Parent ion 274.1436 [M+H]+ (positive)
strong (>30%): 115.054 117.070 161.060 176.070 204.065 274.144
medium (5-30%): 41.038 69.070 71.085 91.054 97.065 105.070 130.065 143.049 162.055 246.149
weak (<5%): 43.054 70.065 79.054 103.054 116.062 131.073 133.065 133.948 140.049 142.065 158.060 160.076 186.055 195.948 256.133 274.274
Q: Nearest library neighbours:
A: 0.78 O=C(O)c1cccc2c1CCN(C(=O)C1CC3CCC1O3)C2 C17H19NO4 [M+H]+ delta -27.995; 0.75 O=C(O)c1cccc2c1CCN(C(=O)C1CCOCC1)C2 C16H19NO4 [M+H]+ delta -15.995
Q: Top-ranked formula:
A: C16H19NO3
Q: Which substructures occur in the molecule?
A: carboxylic acid, amide, benzene ring
Q: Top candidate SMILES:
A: CCC1(C(=O)N2CCc3c(cccc3C(=O)O)C2)CC1
Q: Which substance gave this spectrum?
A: 2-(1-ethylcyclopropanecarbonyl)-1,2,3,4-tetrahydroisoquinoline-5-carboxylic acid
Q: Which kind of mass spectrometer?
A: Orbitrap ID-X
Q: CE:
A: NCE 20/30/60 merged
